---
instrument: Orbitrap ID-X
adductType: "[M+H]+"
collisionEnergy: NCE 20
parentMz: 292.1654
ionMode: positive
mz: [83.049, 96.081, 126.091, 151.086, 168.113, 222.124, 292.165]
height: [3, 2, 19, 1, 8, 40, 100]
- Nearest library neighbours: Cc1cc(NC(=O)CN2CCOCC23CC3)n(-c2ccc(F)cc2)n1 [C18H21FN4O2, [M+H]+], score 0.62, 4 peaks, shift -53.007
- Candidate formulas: C15H21N3O3 (-0.6 ppm), C12H22FN3O4 (-4.5 ppm), C8H18FN9O2 (+4.7 ppm); 8 CHNOPSFCl formulas within 5 ppm
- Elemental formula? C15H21N3O3
- What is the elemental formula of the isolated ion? C15H22N3O3+
- Peak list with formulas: 222.124 C11H16N3O2+; 168.113 C8H14N3O+; 126.091 C7H12NO+; 83.049 C5H7O+
- Translate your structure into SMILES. C1CC2COC(c3noc(C4CC45CCOC5)n3)CN2C1
